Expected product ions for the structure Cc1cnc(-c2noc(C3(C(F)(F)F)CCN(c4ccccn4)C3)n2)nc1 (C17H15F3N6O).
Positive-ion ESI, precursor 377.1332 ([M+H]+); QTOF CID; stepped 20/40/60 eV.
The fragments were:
377.134/100 = C17H16F3N6O+;
215.079/24 = C10H10F3N2+;
243.074/21;
137.022/20;
195.074/14;
109.027/9 = C4H4F3+;
120.057/8;
89.021/7 = C4H3F2+
